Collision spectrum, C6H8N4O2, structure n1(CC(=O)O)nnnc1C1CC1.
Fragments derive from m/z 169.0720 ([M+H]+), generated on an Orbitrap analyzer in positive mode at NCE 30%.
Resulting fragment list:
41.0386(35), 68.0494(779), 69.0334(999), 83.0603(41), 98.0601(421), 109.0151(114), 126.0551(261), 169.0724(64)
